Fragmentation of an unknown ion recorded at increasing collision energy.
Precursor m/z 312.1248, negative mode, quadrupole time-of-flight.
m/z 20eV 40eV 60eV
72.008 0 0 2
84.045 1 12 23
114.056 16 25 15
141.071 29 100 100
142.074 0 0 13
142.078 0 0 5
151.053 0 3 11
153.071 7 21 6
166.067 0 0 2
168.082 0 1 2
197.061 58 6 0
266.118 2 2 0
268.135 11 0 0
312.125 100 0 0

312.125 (C18H18NO4-) dominates at low energy and 141.071 (C11H9-) at high energy.
{"adduct": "[M-H]-", "fragments": "268.135 C17H18NO2-; 197.061 C13H9O2-; 153.071 C12H9-; 151.053 C12H7-; 141.071 C11H9-; 114.056 C5H8NO2-; 84.045 C4H6NO-", "formula": "C18H19NO4", "smiles": "O=C(O)C(Cc1cccc2ccccc12)NC(=O)C1CCCO1"}
